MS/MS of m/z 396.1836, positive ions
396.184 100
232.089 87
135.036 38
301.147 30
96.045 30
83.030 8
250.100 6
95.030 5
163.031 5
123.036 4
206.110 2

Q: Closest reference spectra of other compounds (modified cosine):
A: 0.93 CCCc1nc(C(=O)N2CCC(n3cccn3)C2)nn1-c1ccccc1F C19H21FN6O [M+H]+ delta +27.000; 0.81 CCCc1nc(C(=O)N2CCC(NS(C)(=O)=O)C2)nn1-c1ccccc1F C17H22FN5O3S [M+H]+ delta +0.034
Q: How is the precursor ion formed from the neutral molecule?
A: [M+H]+
Q: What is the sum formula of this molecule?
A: C21H22FN5O2
Q: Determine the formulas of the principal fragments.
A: 301.147 C16H18FN4O+; 232.089 C12H11FN3O+; 95.030 C6H4F+
Q: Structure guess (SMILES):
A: CCCc1nc(C(=O)N2CCC(Oc3cccnc3)C2)nn1-c1ccccc1F
Q: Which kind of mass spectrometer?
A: Bruker timsTOF Pro 2
Q: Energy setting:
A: stepped 20/40/60 eV
Q: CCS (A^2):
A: 194.3
